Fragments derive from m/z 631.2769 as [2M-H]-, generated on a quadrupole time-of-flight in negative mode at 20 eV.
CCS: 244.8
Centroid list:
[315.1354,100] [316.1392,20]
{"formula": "C17H20N2O4"}
